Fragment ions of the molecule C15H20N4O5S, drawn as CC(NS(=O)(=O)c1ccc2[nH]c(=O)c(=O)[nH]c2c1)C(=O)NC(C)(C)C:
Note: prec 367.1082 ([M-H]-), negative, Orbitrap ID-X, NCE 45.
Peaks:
63.962 7
64.970 20
105.996 9
132.032 23
133.040 100
147.043 8
148.027 28
195.994 10
197.002 17
205.064 23
212.013 26
339.113 41
